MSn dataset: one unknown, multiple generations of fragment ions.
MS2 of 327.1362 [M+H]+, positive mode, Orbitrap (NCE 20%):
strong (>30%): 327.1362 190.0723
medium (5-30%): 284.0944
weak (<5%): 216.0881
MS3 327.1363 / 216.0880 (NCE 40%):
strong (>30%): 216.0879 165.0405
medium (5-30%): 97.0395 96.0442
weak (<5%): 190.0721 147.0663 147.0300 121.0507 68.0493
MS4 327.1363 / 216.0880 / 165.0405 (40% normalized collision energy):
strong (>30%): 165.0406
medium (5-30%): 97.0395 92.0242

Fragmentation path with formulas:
C16H16FN6O+, minus C6H6FN gives C10H10N5O+
FORMULA: C16H15FN6O
SMILES: C1CN(C(=O)c2nc3ncccn3n2)CCN1c1ccc(F)cc1
